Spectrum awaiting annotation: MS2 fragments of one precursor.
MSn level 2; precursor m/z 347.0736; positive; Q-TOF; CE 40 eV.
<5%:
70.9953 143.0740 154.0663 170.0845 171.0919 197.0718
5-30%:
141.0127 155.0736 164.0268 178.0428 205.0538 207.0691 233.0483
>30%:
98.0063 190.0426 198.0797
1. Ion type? [M+H]+
2. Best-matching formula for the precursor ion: C16H16ClN4OS+
3. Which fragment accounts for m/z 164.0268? C9H7ClN+
4. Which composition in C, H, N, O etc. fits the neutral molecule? C16H15ClN4OS
5. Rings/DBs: 11
6. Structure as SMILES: O=C(NCc1cscn1)N1CCn2c(cc3c(Cl)cccc32)C1
